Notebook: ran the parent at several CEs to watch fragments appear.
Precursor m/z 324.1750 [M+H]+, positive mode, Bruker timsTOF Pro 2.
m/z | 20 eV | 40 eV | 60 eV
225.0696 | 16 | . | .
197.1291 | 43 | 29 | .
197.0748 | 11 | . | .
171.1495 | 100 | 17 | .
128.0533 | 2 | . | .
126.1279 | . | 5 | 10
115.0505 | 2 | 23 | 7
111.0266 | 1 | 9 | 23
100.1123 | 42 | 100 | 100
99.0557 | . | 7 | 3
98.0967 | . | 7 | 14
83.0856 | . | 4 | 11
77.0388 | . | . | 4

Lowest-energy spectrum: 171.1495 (C9H19N2O+) on top. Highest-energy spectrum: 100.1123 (C6H14N+) on top.
1. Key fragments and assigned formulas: 225.0696 C10H13N2O2S+, 197.1291 C10H17N2O2+, 197.0748 C9H13N2OS+, 171.1495 C9H19N2O+, 126.1279 C8H16N+, 115.0505 C4H7N2O2+, 111.0266 C6H7S+, 100.1123 C6H14N+
2. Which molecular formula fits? C16H25N3O2S
3. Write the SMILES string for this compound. CC(NC(=O)NCCc1cccs1)C(=O)N1CCCCC1C
